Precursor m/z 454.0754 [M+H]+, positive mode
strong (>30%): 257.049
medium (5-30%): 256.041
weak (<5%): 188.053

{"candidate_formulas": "C21H18F3NO3S2 (+0.2 ppm), C17H17FN5O5PS (+2.0 ppm), C14H15F4N7O2S2 (+3.6 ppm), C19H18ClF2N5S2 (+4.6 ppm), C16H21FNO9PS (+5.0 ppm); 170 CHNOPSFCl formulas within 5 ppm", "formula": "C21H18F3NO3S2", "rdbe": "12", "smiles": "Cc1cc(SCc2sc(-c3ccc(C(F)(F)F)cc3)nc2C)ccc1OCC(=O)O", "instrument": "Orbitrap ID-X", "collision_energy": "NCE 45"}
